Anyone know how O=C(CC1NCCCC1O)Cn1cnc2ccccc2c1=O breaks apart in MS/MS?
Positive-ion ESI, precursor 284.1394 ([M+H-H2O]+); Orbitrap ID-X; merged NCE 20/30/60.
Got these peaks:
strong (>30%): 138.0910 120.0804
medium (5-30%): 284.1397 121.0643 110.0961 95.0489
weak (<5%): 129.0440 110.0599
